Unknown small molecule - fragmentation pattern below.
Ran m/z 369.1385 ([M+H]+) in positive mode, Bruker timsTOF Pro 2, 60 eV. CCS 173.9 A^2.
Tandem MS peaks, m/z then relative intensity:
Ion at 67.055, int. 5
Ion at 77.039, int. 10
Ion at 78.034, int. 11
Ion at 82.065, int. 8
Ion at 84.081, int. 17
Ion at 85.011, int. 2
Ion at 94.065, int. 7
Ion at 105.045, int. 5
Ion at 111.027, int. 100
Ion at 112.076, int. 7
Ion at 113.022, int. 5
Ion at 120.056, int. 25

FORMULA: C19H20N4O2S
SMILES: Cc1sccc1CC(=O)N1CCC(c2nc(-c3ccccn3)no2)CC1
